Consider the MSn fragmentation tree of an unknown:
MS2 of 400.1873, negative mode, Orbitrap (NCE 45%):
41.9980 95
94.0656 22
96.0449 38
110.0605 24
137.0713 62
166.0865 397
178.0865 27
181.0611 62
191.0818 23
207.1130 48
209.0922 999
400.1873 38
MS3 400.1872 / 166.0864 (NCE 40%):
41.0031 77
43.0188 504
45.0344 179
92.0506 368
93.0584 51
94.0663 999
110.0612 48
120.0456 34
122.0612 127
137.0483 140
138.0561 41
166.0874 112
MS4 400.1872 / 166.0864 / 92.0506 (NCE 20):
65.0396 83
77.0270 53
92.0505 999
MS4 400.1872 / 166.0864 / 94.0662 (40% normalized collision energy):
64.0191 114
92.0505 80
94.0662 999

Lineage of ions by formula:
C21H26N3O5-, minus C12H14N2O3 gives C9H12NO2-, minus C3H6O2 gives C6H6N-
C21H26N3O5-, minus C12H14N2O3 gives C9H12NO2-, minus C3H4O2 gives C6H8N-
State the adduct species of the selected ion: [M-H]-
What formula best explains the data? C21H27N3O5
Molecular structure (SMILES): CCOC(=O)c1c(C)[nH]c(C(=O)N2CCCC(C(=O)NCc3ccco3)C2)c1C
Identify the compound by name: ETHYL 5-(3-{[(FURAN-2-YL)METHYL]CARBAMOYL}PIPERIDINE-1-CARBONYL)-2,4-DIMETHYL-1H-PYRROLE-3-CARBOXYLATE
